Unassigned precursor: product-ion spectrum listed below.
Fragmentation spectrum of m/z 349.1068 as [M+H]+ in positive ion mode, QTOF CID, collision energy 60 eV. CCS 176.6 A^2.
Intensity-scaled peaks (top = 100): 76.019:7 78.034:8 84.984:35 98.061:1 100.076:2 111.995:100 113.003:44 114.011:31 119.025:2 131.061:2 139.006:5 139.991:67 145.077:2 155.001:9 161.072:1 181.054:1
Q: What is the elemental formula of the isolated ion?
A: C16H18ClN4O3+
Q: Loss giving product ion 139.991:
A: C10H15N3O2
Q: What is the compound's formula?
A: C16H17ClN4O3
Q: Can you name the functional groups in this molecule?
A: amide, pyridine, morpholine, aryl chloride
Q: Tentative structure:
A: CC1OCCN(C(=O)c2ccncc2Cl)C1c1nc(C2CC2)no1
Q: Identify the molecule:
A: (2R,3S)-4-(3-chloropyridine-4-carbonyl)-3-(3-cyclopropyl-1,2,4-oxadiazol-5-yl)-2-methylmorpholine
